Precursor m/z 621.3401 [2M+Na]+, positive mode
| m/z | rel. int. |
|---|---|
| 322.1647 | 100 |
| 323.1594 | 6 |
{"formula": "C16H21N5O", "instrument": "Bruker timsTOF Pro 2", "collision_energy": "40 eV", "ccs": "262.8"}
